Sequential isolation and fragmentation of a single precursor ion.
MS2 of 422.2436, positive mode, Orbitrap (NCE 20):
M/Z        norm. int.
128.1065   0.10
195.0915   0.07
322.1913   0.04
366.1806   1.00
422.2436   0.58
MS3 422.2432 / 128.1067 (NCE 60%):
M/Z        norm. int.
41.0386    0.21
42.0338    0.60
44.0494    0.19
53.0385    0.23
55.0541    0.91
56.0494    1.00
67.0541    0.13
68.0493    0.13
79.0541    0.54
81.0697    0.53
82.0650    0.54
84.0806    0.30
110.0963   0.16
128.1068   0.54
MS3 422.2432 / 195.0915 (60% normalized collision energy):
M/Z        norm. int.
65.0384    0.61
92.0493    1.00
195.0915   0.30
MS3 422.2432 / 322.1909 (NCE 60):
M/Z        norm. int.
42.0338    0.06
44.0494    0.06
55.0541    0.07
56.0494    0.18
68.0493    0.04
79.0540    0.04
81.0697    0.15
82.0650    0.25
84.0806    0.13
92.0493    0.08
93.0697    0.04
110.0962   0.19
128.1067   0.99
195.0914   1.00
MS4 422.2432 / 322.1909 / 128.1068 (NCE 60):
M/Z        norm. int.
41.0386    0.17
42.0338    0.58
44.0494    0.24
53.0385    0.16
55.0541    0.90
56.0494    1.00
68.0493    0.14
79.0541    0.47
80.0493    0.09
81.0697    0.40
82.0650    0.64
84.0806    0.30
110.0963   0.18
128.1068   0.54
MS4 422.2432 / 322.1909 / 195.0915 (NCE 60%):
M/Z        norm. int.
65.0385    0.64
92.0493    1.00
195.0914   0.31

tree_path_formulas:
C25H32N3O3+, minus C18H18N2O2 gives C7H14NO+
C25H32N3O3+, minus C12H21NO3 gives C13H11N2+
C25H32N3O3+, minus C5H8O2 gives C20H24N3O+, minus C13H10N2 gives C7H14NO+
C25H32N3O3+, minus C5H8O2 gives C20H24N3O+, minus C7H13NO gives C13H11N2+
- Which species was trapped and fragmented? [M+H]+
- Give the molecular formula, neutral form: C25H31N3O3
- Can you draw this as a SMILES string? CC(C)(C)OC(=O)N1CCC(C(CO)n2c(-c3ccccc3)nc3ccccc32)CC1
